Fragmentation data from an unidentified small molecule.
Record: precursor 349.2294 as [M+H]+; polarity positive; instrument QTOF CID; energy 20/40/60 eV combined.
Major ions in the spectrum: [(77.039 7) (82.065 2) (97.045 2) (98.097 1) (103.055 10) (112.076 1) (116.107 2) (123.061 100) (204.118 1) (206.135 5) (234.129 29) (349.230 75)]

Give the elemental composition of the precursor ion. C20H30FN2O2+. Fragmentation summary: 234.129 C14H17FNO+; 206.135 C13H17FN+; 123.061 C8H8F+; 103.055 C8H7+; 77.039 C6H5+. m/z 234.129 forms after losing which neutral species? C6H13NO. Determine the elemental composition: C20H29FN2O2. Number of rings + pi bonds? 7. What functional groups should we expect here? amide; tertiary amine; benzene ring; piperidine; morpholine; aryl fluoride. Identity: 4-{1-[(5-fluoro-2-methylphenyl)methyl]piperidine-4-carbonyl}-2,6-dimethylmorpholine. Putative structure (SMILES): Cc1ccc(F)cc1CN1CCC(C(=O)N2CC(C)OC(C)C2)CC1.
